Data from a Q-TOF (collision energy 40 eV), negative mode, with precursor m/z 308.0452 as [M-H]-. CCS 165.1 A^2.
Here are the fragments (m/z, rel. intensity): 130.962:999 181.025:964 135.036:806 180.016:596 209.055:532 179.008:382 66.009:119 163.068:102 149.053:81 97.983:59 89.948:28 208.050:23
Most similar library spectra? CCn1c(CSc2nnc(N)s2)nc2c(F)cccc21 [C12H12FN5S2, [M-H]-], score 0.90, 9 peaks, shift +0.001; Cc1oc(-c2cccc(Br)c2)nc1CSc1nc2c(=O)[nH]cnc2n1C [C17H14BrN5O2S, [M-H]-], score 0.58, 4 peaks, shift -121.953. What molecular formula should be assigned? C12H12FN5S2. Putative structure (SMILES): CCn1c(CSc2nnc(N)s2)nc2cc(F)ccc21.
